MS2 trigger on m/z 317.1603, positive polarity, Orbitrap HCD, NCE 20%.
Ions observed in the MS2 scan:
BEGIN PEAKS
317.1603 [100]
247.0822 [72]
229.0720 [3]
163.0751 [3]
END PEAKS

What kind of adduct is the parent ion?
[M+H]+
Neutral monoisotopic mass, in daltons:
316.1535
Molecular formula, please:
C16H20N4O3
Best-matching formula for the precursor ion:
C16H21N4O3+
Deduced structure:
CCCCCOC(=O)c1ccc(Nc2nc(=O)[nH]nc2C)cc1
